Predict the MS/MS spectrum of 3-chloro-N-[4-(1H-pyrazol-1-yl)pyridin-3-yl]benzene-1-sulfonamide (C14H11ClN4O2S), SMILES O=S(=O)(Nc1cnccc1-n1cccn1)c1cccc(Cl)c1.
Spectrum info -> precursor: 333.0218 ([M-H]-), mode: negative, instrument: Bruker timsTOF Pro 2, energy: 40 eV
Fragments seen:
157.0523 (1000)
174.9626 (666)
333.0215 (569)
132.0566 (536)
111.0008 (401)
159.0679 (365)
126.9958 (105)
201.0228 (69)
131.0484 (39)
269.0597 (35)
206.0726 (25)
